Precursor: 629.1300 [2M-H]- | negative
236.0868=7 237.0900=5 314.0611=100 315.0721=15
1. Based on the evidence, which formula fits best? C12H14FN3O4S
2. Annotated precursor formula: C24H27F2N6O8S2-
3. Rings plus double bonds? 7
4. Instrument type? Bruker timsTOF Pro 2
5. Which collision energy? 40 eV
6. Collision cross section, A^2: 226.3
